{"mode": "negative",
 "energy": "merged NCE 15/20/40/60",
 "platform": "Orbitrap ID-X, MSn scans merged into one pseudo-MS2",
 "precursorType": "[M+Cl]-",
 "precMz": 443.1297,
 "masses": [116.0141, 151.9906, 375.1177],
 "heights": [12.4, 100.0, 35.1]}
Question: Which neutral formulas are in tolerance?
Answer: C24H25ClN2O2 (-0.4 ppm), C12H19F3N10O3 (+2.3 ppm), C18H20N10S (+2.4 ppm); 76 CHNOPSFCl formulas within 5 ppm
Question: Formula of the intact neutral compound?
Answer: C24H25ClN2O2
Question: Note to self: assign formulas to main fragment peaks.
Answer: 151.9906 C7H3ClNO-, 116.0141 C7H2NO-
Question: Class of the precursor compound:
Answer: Benzenoids > Naphthalenes
Question: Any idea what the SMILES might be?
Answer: CC(C)(Cc1ccc2ccccc2c1)NCC(O)COc1cccc(Cl)c1C#N
